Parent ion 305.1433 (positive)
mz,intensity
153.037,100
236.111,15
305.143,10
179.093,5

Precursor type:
[M+H]+
Formula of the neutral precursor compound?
C15H20N4OS
Top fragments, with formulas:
236.111 C13H18NOS+, 179.093 C8H11N4O+, 153.037 C8H9OS+
From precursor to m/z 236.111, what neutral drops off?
C2H3N3
Resolved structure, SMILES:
CCc1cc(C(=O)N2CCCC(n3cncn3)C2)sc1C
Title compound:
1-(4-ethyl-5-methylthiophene-2-carbonyl)-3-(1H-1,2,4-triazol-1-yl)piperidine
MS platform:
Bruker timsTOF Pro 2
CE:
20 eV
Collision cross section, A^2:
172.7
